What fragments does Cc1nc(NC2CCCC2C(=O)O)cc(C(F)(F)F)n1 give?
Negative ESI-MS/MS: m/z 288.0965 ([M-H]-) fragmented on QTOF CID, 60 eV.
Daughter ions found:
64.007:2 65.015:59 68.996:21[CF3-] 81.047:3 106.040:3[C5H4N3-] 134.020:3 135.017:35 176.045:100[C6H5F3N3-]
Ion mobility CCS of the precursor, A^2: 165.8
